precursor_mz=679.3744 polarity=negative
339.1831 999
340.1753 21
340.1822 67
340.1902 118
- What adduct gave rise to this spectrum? [2M-H]-
- What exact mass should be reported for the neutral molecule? 340.1899
- Empirical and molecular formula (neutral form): C19H24N4O2
- Can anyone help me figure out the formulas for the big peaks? 339.1831 C19H23N4O2-
- Instrument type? Bruker timsTOF Pro 2
- CE: 20 eV
- Collision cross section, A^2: 263.4
